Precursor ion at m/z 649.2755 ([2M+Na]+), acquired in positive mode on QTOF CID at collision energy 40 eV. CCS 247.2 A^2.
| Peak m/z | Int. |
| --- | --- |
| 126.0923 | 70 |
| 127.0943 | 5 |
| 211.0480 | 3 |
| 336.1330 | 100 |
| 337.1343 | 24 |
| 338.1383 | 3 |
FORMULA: C17H19N3O3
FRAGMENTS: 336.1330 C17H19N3NaO3+; 126.0923 C7H12NO+
SMILES: O=C(OCCN1CCCCC1=O)c1c[nH]nc1-c1ccccc1
NAME: 2-(2-oxopiperidin-1-yl)ethyl 3-phenyl-1H-pyrazole-4-carboxylate
